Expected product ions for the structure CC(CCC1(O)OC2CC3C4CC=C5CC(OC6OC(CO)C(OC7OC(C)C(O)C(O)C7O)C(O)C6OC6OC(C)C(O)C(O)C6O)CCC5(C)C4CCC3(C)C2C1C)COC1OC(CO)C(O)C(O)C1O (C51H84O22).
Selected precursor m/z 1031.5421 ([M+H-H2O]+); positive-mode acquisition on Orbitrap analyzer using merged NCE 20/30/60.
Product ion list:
above 30% of base peak: 85.028 253.195 129.054 71.049 271.206 415.321 | 5-30%: 147.065 167.106 293.123 109.065 111.044 397.310 115.075 69.070 127.039 157.101 109.101 83.049 869.489 239.092
